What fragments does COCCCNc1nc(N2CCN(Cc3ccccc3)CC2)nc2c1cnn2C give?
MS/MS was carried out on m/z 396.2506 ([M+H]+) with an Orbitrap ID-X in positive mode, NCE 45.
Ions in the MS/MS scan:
s (above 30% of base peak):
263.1608 [C12H19N6O+]
m (5-30%):
91.0538 [C7H7+], 203.1035 [C9H11N6+], 231.1348 [C11H15N6+], 237.1452 [C10H17N6O+], 249.1454 [C11H17N6O+], 289.1771 [C14H21N6O+], 291.1922 [C14H23N6O+]
